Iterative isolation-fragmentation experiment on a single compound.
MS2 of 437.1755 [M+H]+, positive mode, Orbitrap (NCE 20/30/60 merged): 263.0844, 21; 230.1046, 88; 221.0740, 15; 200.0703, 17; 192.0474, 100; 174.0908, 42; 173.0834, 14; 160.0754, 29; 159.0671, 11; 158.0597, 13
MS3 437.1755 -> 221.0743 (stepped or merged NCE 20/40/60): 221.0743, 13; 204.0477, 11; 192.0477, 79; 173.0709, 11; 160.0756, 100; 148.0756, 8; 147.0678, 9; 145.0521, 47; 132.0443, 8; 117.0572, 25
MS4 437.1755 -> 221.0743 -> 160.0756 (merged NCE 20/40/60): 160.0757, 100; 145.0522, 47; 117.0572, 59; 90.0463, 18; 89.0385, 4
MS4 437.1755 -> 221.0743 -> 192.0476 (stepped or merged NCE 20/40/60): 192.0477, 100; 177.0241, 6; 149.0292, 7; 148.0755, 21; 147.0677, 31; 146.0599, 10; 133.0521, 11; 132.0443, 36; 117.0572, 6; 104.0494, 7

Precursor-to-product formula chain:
C22H25N6O2S+ -(C11H12N4O)-> C11H13N2OS+ -(CH3NS)-> C10H10NO+
C22H25N6O2S+ -(C11H12N4O)-> C11H13N2OS+ -(CH3N)-> C10H10NOS+
- Neutral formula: C22H24N6O2S
- Structure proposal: CCc1ccccc1-n1nnnc1SCC(=O)NCCc1c[nH]c2cc(OC)ccc12
